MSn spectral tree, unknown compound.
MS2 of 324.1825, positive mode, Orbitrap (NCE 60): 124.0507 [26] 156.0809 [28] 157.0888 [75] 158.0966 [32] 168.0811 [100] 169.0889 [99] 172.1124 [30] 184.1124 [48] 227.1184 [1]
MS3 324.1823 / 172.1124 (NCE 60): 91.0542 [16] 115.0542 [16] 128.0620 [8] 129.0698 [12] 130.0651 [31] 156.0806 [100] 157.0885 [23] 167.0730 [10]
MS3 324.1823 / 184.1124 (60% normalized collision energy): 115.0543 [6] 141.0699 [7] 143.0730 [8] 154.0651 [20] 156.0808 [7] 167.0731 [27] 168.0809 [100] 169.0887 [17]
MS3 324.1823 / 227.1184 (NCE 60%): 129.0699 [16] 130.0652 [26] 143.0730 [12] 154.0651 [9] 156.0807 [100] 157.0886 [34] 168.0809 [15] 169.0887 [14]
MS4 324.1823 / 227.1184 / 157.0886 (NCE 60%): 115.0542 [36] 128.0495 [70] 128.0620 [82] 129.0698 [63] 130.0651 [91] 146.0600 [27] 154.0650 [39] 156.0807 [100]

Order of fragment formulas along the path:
C18H22N5O+, minus C6H8N4O gives C12H14N+
C18H22N5O+, minus C5H8N4O gives C13H14N+
C18H22N5O+, minus C4H7N3 gives C14H15N2O+, minus C3H4NO gives C11H11N+
Adduct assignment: [M+H]+. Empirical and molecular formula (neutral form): C18H21N5O. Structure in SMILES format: c1nn(C)cc1NC(=O)N1CCC2(CC1)C(C)=Nc1ccccc12.
